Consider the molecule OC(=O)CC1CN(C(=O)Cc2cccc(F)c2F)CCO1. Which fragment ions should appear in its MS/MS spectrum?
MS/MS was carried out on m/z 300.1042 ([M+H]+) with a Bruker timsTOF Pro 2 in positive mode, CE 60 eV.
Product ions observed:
peak 86.0606 / 23 C4H8NO+
peak 101.0200 / 14
peak 107.0297 / 7 C7H4F+
peak 127.0352 / 100 C7H5F2+
CCS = 236.2
